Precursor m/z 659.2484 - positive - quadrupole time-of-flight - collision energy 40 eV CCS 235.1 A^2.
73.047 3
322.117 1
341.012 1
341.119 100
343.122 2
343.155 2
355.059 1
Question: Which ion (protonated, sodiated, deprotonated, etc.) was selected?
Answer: [2M+Na]+
Question: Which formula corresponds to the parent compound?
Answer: C16H16F2N4O
Question: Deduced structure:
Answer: O=C(Nc1cnc(-c2ccccc2)nc1)N1CCCC1C(F)F
